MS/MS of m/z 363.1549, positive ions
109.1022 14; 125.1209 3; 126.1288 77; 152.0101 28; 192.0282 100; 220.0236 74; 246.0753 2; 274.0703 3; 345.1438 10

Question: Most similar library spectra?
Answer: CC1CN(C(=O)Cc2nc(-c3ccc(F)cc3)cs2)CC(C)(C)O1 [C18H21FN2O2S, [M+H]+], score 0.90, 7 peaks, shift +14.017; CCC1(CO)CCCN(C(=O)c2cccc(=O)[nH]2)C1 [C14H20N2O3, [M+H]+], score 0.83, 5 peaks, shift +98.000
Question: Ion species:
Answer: [M+H]+
Question: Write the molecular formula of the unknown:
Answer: C19H23FN2O2S
Question: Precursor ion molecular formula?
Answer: C19H24FN2O2S+
Question: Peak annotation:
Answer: 220.0236 C11H7FNOS+; 192.0282 C10H7FNS+; 126.1288 C8H16N+
Question: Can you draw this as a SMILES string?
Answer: CC1(C)CN(C(=O)Cc2nc(-c3ccc(F)cc3)cs2)CC(C)(C)O1
Question: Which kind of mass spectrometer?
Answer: Bruker timsTOF Pro 2
Question: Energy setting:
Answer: 40 eV
Question: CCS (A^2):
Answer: 191.4
